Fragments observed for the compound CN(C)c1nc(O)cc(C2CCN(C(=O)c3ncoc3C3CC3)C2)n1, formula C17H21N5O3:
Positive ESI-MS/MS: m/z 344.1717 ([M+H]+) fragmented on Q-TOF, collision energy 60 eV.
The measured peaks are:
69.033 21
71.060 17
77.039 6
78.034 17
80.050 88
81.034 5
92.050 6
94.029 10
94.065 15
100.076 4
108.045 100
110.060 11
120.045 10
122.061 19
136.040 40
180.114 6
Collision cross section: 179.6
